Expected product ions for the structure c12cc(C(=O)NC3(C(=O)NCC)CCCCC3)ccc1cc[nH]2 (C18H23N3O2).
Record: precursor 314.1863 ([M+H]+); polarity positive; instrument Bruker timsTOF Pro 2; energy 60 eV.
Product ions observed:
strong (>30%): 144.044 [C9H6NO+] 116.051 [C8H6N+]
medium (5-30%): 89.040 [C7H5+]
weak (<5%): 145.039
Collision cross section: 177.8
